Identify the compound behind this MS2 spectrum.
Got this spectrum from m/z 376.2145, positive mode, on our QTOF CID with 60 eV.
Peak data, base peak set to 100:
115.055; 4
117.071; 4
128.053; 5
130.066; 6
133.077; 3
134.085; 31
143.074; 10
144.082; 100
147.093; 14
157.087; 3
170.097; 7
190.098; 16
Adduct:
[M+H]+
neutral_monoisotopic_mass:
375.2059
Which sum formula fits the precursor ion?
C22H26N5O+
Q: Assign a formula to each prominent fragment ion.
190.098 C10H12N3O+, 144.082 C10H10N+, 134.085 C8H10N2+
Annotation, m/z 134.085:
C8H10N2+
Which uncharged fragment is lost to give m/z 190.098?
C12H14N2
Neutral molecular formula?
C22H25N5O
rdbe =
13
Which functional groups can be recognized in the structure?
urea, benzene ring, indole, pyrimidine
Structure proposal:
O=C(NCCc1cnc(C2CC2)nc1)N1CCCn2c(cc3ccccc32)C1
